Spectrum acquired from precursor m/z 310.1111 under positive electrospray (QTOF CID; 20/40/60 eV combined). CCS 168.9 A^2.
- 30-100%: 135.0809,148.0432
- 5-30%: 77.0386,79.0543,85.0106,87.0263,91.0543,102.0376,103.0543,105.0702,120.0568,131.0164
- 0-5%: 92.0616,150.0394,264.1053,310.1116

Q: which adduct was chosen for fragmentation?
[M+H]+
Candidate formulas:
C15H19NO4S (+1.1 ppm), C8H16F5N5S (-2.7 ppm), C8H19F3N3O4P (-8.7 ppm); 43 CHNOPSFCl formulas within 10 ppm
Anyone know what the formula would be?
C15H19NO4S
Annotated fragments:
148.0432 C5H10NO2S+; 135.0809 C9H11O+; 131.0164 C5H7O2S+
Notes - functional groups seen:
carboxylic acid, amide, methoxy, thioether, benzene ring
Best-matching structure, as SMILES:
COc1cc(CC(=O)NC2(C(=O)O)CCSC2)ccc1C
